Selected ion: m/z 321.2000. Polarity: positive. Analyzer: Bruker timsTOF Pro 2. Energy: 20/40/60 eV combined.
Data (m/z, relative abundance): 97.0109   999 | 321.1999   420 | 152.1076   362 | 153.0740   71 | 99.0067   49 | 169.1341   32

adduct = [M+H]+
formula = C18H28N2OS
smiles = CC(C)CC(NC(=O)CC1CC2CCC(C1)N2)c1cccs1
